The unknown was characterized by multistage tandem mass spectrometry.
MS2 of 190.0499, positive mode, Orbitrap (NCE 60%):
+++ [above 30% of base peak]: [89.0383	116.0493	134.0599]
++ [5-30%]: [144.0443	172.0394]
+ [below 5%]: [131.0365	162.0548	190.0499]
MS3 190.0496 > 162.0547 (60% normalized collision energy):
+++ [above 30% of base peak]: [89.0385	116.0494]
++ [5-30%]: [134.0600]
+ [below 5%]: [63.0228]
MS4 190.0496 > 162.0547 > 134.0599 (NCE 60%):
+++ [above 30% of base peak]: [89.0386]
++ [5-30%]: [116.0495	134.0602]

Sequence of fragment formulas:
C10H8NO3+ -(CO)-> C9H8NO2+ -(CO)-> C8H8NO+
1. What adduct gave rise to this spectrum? [M+H]+
2. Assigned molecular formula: C10H7NO3
3. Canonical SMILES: O=C(O)c1ccc2cccnc2c1O
